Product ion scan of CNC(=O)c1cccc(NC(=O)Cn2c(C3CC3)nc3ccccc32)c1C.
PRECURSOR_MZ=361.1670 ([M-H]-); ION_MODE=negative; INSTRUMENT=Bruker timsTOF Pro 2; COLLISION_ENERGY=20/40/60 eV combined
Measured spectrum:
Large [>30%]: 169.0774 / 189.0669 / 361.1672. Medium [5-30%]: 132.0452 / 154.0536 / 157.0772 / 197.0720. Small [<5%]: 155.0610 / 156.0688 / 163.0871 / 167.0610 / 171.0922.
